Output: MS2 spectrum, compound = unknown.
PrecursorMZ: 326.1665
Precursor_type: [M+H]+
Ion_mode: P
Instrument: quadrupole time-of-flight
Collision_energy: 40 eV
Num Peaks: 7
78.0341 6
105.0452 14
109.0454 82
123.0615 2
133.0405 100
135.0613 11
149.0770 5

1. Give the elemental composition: C19H20FN3O
2. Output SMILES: Cn1cc(C#N)cc1C(=O)N1CCC(Cc2ccc(F)cc2)CC1
